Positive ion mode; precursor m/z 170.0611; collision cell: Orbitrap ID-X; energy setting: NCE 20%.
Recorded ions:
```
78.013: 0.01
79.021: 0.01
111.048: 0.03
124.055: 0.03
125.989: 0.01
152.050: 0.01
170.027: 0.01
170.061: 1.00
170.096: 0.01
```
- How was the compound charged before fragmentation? [M+H]+
- Neutral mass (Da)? 169.0539
- Formulas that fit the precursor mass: C8H8FNO2 (-0.5 ppm), C3H9ClFN5 (+4.6 ppm)
- Candidate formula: C8H8FNO2
- Calculated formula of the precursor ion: C8H9FNO2+
- Major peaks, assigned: 111.048 C6H6FN+
- Please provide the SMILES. O=C(O)CCc1cncc(F)c1
